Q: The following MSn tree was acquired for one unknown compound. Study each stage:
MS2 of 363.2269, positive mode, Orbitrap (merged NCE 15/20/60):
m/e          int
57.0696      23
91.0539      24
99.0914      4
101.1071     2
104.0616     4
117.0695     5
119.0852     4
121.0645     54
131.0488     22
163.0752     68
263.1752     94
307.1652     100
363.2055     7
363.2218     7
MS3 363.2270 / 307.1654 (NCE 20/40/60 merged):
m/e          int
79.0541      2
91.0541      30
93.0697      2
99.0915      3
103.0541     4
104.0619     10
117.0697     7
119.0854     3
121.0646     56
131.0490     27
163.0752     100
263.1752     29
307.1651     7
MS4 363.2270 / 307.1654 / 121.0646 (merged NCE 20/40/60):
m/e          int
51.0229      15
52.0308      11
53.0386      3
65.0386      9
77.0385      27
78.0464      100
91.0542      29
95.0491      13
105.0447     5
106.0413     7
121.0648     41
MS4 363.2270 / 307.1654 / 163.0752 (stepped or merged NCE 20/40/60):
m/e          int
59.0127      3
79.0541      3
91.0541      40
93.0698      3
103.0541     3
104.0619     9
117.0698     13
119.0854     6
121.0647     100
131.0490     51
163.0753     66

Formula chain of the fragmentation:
C20H31N2O4+, minus C4H8 gives C16H23N2O4+, minus C8H14N2O3 gives C8H9O+
C20H31N2O4+, minus C4H8 gives C16H23N2O4+, minus C6H12N2O2 gives C10H11O2+
Question: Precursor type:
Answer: [M+H]+
Question: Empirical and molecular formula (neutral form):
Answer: C20H30N2O4
Question: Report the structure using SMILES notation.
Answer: COC(=O)Cc1ccc(CN2CCN(C(=O)OC(C)(C)C)C(C)C2)cc1
